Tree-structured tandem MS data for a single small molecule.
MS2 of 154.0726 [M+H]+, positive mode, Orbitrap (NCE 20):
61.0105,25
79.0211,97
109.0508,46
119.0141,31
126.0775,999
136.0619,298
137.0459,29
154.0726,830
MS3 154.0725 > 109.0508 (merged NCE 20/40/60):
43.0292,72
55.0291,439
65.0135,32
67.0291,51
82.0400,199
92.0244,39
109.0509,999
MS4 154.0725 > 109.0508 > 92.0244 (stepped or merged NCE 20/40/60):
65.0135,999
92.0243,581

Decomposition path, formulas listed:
C5H8N5O+ -(CH3NO)-> C4H5N4+ -(H3N)-> C4H2N3+
formula	C5H7N5O
smiles	Nc1ncnc(N)c1NC=O
name	FAPy-adenine
